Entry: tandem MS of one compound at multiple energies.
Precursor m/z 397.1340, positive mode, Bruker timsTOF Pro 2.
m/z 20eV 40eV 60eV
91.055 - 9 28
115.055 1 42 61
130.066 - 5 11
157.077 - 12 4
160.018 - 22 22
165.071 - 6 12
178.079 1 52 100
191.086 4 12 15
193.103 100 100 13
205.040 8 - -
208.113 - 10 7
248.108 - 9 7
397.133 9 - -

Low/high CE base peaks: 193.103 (C15H13+) / 178.079 (C14H10+).
Adduct	[M+H]+
Formula	C20H20N4O3S
Name	1-{2-oxo-2-[(1R)-1-phenyl-1,2,3,4-tetrahydroisoquinolin-2-yl]ethyl}-1H-pyrazole-4-sulfonamide
Smiles	NS(=O)(=O)c1cnn(CC(=O)N2CCc3ccccc3C2c2ccccc2)c1
